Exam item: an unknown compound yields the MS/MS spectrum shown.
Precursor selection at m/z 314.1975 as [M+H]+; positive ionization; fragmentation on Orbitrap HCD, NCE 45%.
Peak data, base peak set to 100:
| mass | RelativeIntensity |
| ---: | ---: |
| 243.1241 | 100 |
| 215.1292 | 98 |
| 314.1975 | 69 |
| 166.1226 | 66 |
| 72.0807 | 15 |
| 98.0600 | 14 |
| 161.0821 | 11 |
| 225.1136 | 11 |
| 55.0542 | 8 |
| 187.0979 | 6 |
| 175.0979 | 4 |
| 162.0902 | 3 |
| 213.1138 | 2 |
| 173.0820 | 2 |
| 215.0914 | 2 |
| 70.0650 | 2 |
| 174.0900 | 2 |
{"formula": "C17H23N5O", "smiles": "Cn1ncc2c(N3CCC(C(=O)N4CCCC4)CC3)ccnc21"}
